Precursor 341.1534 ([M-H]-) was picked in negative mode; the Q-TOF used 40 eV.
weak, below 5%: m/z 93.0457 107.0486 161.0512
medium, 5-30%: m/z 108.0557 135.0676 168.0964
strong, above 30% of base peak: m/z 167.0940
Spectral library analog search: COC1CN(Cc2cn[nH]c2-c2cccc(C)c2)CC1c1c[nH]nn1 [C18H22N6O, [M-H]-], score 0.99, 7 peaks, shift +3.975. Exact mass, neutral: 342.1604. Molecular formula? C17H19FN6O. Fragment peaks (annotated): 167.0940 C7H11N4O-; 161.0512 C9H6FN2-; 135.0676 C6H7N4-; 108.0557 C5H6N3-. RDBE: 11. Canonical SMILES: COC1CN(Cc2c[nH]nc2-c2ccc(F)cc2)CC1c1c[nH]nn1. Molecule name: 4-[(3S,4S)-1-{[3-(4-fluorophenyl)-1H-pyrazol-4-yl]methyl}-4-methoxypyrrolidin-3-yl]-1H-1,2,3-triazole.
